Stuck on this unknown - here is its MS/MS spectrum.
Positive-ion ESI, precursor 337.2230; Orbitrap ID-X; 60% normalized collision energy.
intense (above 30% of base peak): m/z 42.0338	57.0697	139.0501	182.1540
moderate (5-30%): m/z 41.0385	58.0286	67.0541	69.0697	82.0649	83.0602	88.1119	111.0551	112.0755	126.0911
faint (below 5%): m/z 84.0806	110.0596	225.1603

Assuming [M+H]+, subtracting the adduct gives 337.2230 - 1.0073 = 336.2157 Da for the neutral.
Searched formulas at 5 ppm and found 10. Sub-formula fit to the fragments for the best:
C17H28N4O3 -1.2 ppm, 100%
C12H29ClN8O +1.3 ppm, 95%
C11H29N8O2P +1.8 ppm, 76%
C14H29FN4O4 -4.6 ppm, 72%
C17H28N4O3 explains m/z 225.1603 as C12H21N2O2+, a fragment for which C12H29ClN8O has no subformula.
Given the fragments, C17H28N4O3 is the most plausible formula (-1.2 ppm; RDBE 6).
Going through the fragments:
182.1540 C11H20NO+, loss of C6H9N3O2
139.0501 C6H7N2O2+, loss of C11H22N2O
58.0286 C2H4NO+, loss of C15H25N3O2
57.0697 C4H9+, loss of C13H20N4O3; butyl cation
42.0338 C2H4N+, loss of C15H25N3O3
Substructures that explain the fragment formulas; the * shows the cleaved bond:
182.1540 *CCC(CC*)C(=O)N(C)CCCC
139.0501 *C(=O)c1cn(C)c(=O)n1C
58.0286 *C(=O)N(*)C
57.0697 *CCCC
Identified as CCCCN(C)C(=O)C1CCN(C(=O)c2cn(C)c(=O)n2C)CC1 (molecular formula C17H28N4O3).
